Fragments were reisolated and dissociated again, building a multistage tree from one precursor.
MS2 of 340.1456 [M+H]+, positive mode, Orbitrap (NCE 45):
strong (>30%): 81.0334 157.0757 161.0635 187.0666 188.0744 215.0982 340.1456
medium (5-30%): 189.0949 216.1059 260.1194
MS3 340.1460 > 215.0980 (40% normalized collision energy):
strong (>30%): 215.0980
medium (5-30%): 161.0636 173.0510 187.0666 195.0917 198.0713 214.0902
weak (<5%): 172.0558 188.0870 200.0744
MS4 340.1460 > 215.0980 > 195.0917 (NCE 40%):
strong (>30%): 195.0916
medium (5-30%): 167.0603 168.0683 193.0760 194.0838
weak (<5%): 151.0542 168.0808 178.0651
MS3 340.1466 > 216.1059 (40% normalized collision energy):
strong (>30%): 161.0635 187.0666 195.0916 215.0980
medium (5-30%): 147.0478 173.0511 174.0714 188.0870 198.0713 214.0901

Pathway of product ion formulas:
C19H19FN3O2+ -(C6H7NO2)-> C13H12FN2+ -(FH)-> C13H11N2+
C19H19FN3O2+ -(C6H6NO2)-> C13H13FN2+
1. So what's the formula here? C19H18FN3O2
2. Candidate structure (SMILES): O=C(NCc1ccco1)C1CCCN1c1ccnc2c(F)cccc12
